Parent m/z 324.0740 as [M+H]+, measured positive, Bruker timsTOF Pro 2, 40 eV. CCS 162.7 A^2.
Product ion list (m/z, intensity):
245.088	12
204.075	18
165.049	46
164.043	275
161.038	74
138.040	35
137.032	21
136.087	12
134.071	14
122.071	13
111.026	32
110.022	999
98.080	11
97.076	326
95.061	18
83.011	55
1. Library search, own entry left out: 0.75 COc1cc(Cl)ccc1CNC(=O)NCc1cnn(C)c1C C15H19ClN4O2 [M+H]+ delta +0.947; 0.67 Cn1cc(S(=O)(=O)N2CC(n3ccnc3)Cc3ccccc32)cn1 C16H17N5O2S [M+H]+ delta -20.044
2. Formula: C10H12F3N5O2S
3. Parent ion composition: C10H13F3N5O2S+
4. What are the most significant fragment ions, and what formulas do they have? 164.043 C5H5F3N3+; 161.038 C5H9N2O2S+; 97.076 C5H9N2+
5. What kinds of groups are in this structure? sulfonamide, pyrazole, trifluoromethyl
6. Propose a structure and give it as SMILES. Cc1cnn(C)c1S(=O)(=O)Nc1cnn(CC(F)(F)F)c1
